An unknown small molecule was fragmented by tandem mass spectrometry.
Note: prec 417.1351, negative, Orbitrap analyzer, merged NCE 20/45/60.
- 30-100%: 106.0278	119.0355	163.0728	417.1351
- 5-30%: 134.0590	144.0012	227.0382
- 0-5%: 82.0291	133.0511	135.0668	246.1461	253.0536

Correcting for [M-H]-, the parent compound comes out at 417.1351 + 1.0073 = 418.1424 Da.
Entry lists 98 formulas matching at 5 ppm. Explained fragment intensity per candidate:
C16H16F2N10O2 -0.5 ppm, 100%
C18H19F5N4O2 -1.1 ppm, 100%
C18H20ClFN8O -2.1 ppm, 100%
Both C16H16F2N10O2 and C18H20ClFN8O rationalize the MS/MS pattern to the same extent, and the correct formula is C18H20ClFN8O (-2.1 ppm, RDBE 12).
Peak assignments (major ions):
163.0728 C6H7N6-, loss of C12H12ClFN2O
144.0012 C6H4ClFN-, loss of C12H15N7O
133.0511 C6H5N4-, loss of C12H14ClFN4O
119.0355 C5H3N4-, loss of C13H16ClFN4O
82.0291 C4H4NO-, loss of C14H15ClFN7
Structural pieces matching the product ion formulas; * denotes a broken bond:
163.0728 *N(*)c1ncnc2c1nnn2CC
144.0012 *Nc1ccc(F)c(Cl)c1
Verdict: CCn1nnc2c(N3CCN(CC(=O)Nc4ccc(F)c(Cl)c4)CC3)ncnc21 (formula C18H20ClFN8O).
